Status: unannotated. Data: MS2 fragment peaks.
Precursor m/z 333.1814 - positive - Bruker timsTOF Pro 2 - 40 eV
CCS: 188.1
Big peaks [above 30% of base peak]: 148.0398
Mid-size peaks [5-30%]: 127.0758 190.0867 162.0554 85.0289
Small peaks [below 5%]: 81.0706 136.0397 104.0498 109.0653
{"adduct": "[M+H]+", "neutral_mass": "332.1736", "precursor_ion": "C18H25N2O4+", "fragments": "190.0867 C11H12NO2+; 148.0398 C8H6NO2+; 127.0758 C7H11O2+; 85.0289 C4H5O2+", "formula": "C18H24N2O4", "rdbe": "8", "groups": "amide; benzene ring", "smiles": "CC(C)C(NC(=O)CCC1CCCO1)c1ccc2[nH]c(=O)oc2c1"}
